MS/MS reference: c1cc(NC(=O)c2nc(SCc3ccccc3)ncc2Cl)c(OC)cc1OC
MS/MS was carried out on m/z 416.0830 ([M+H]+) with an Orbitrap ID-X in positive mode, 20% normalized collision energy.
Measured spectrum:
Ion at 79.0209, int. 687
Ion at 91.0540, int. 489 (C7H7+)
Ion at 105.0696, int. 103
Ion at 338.0302, int. 70
Ion at 347.0420, int. 74
Ion at 356.0469, int. 63
Ion at 398.0722, int. 999 (C20H17ClN3O2S+)
Ion at 416.0821, int. 547 (C20H19ClN3O3S+)
